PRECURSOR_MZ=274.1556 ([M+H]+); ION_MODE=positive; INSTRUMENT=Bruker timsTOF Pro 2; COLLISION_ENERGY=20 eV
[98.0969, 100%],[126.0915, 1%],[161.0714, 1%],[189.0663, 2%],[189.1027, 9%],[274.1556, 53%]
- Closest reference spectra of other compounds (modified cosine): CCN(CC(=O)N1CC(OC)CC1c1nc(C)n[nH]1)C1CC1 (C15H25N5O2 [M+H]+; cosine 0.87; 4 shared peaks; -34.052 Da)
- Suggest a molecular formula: C15H19N3O2
- What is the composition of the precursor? C15H20N3O2+
- Can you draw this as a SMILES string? CCN(CC(=O)Nc1ccc2c(c1)CC(=O)N2)C1CC1
